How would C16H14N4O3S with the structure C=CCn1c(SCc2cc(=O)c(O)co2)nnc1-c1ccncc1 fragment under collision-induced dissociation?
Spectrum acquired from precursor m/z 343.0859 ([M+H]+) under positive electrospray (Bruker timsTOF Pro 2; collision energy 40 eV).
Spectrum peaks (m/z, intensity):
**less abundant [5-30%]** 160.0871, 178.0314, 185.0827, 205.0348, 217.0545, 219.0704
**abundant [30-100%]** 105.0449, 203.0393
CCS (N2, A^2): 179.0
